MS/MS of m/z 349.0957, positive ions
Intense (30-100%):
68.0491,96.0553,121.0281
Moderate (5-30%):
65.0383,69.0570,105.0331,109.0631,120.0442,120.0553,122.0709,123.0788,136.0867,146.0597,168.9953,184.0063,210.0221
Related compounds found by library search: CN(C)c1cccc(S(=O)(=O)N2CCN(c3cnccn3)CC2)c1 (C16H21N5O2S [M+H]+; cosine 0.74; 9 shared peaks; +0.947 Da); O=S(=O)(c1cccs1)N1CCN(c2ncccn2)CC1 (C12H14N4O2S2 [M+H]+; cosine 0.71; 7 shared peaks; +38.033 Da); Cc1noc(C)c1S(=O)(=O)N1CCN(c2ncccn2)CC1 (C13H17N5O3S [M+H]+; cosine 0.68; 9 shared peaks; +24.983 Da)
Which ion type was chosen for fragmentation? [M+H]+
Candidate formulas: C16H9FN8O (+0.3 ppm), C12H22F2O5S2 (+2.2 ppm), C15H16N4O4S (-2.3 ppm), C16H22Cl2O4 (-3.1 ppm); 50 CHNOPSFCl formulas within 5 ppm
Formula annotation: C15H16N4O4S
Which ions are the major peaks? 121.0281 C7H5O2+, 96.0553 C4H6N3+, 68.0491 C4H6N+
Identify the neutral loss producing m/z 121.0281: C8H12N4O2S
SMILES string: O=C(O)c1ccccc1S(=O)(=O)N1CCN(c2cnccn2)CC1
Which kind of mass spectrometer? Orbitrap ID-X
Collision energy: NCE 60%
